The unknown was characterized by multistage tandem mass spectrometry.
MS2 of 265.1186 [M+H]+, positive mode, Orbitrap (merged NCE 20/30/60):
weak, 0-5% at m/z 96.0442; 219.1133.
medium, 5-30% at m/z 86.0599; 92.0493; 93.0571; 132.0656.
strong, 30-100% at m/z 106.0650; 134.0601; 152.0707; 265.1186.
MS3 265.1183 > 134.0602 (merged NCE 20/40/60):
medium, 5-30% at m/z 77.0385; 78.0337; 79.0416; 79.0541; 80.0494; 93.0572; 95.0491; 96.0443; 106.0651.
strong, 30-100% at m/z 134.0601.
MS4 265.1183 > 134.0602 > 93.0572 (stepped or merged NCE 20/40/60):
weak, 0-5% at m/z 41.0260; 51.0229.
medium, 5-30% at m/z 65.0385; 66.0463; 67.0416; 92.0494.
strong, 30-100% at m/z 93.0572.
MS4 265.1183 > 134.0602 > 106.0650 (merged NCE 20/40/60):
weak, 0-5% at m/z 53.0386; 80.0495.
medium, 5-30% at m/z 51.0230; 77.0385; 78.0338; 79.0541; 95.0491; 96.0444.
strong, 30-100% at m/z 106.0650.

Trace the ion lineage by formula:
C13H17N2O4+ -(C5H9NO3)-> C8H8NO+ -(C2HO)-> C6H7N+
C13H17N2O4+ -(C5H9NO3)-> C8H8NO+ -(CO)-> C7H8N+
- Formula: C13H16N2O4
- Enter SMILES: O=C(O)C1COCCN1C(=O)CCc1cccnc1
